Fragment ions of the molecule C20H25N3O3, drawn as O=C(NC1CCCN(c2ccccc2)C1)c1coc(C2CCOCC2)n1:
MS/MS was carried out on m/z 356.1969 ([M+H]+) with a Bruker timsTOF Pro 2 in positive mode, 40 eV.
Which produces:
104.050=3 "C7H6N+", 106.066=2 "C7H8N+", 118.065=2 "C8H8N+", 132.081=12 "C9H10N+", 158.097=12 "C11H12N+"
160.113=100 "C11H14N+", 180.066=2 "C9H10NO3+", 263.139=4 "C14H19N2O3+"
